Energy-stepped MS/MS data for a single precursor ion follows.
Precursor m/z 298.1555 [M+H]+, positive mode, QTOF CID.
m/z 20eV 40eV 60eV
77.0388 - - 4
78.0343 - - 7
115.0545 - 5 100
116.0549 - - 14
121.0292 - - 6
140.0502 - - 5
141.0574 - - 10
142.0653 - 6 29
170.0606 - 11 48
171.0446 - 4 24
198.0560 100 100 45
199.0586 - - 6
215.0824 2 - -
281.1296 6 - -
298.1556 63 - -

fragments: 198.0560 C12H8NO2+; 171.0446 C11H7O2+; 170.0606 C11H8NO+; 142.0653 C10H8N+; 141.0574 C10H7N+
formula: C17H19N3O2
smiles: NC1CCN(C(=O)c2ccccc2Oc2cccnc2)CC1
